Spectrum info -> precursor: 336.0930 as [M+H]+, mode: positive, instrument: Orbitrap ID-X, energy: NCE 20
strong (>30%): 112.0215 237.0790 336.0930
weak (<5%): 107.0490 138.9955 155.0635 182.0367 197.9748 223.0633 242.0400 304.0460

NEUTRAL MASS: 335.0859
PRECURSOR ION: C16H19ClN3OS+
FRAGMENTS: 237.0790 C12H14ClN2O+, 112.0215 C5H6NS+
FORMULA: C16H18ClN3OS
SMILES: n1c(C)csc1CN1CCN(C(=O)c2cccc(Cl)c2)CC1
